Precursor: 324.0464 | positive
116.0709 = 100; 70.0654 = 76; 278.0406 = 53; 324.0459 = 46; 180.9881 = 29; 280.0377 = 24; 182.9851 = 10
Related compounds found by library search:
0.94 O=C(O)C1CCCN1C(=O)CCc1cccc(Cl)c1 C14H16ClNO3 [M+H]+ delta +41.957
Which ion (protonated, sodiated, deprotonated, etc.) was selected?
[M+H]+
Neutral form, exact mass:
323.0383
Give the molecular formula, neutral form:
C15H14ClNO3S
Product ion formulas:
278.0406 C14H13ClNOS+; 180.9881 C9H6ClS+; 116.0709 C5H10NO2+; 70.0654 C4H8N+
Any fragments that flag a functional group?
70.0654 = pyrrolinium (proline/pyrrolidine immonium)
Identify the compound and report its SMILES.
O=C(O)C1CCCN1C(=O)Cc1csc2ccc(Cl)cc12
Instrument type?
Bruker timsTOF Pro 2
Collision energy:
20 eV
CCS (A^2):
171.7
